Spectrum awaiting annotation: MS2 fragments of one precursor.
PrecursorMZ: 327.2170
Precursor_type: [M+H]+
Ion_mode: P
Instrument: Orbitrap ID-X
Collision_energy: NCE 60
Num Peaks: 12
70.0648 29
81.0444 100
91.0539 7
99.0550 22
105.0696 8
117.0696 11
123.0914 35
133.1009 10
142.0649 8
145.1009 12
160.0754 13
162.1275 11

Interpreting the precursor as [M+H]+ gives M = 327.2170 - 1.0073, i.e. 326.2097 Da.
Accurate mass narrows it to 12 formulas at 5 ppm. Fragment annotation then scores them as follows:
C11H30N6O3S -0.9 ppm, 11%
C14H26F4N4 +1.1 ppm, 11%
C9H24F2N10O -1.7 ppm, 36%
C12H23FN10 +1.9 ppm, 84%
C19H26N4O -2.9 ppm, 100%
No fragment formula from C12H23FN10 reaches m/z 99.0550, yet C19H26N4O explains it as C4H7N2O+.
Note: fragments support C19H26N4O best. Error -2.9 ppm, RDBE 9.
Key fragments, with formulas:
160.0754 C10H10NO+, loss of C9H17N3
145.1009 C11H13+, loss of C8H14N4O
123.0914 C7H11N2+, loss of C12H16N2O
99.0550 C4H7N2O+, loss of C15H20N2
81.0444 C4H5N2+, loss of C15H22N2O
Proposed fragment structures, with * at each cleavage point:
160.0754 *C(=O)N1CCc2cc(*)ccc2C1
145.1009 *CCc1cc(CC)ccc1C*
123.0914 *Cc1ccn(C(C)C)n1
81.0444 *Cc1ccn(*)n1
Result: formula C19H26N4O, SMILES CCc1ccc2c(c1)CCN(C(=O)NCc1ccn(C(C)C)n1)C2
